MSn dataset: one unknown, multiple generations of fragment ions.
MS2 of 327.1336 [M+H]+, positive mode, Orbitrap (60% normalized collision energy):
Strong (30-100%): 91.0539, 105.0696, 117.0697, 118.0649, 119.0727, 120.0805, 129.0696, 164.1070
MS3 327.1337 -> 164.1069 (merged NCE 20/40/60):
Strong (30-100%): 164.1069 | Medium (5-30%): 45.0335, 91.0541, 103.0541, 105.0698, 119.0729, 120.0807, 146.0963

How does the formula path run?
C18H19N2O4+ -(C8H5NO3)-> C10H14NO+
- What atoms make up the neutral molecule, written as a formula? C18H18N2O4
- Structural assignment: C1COC(c2ccccc2)CN1C(=O)Nc1ccc2c(c1)OCO2
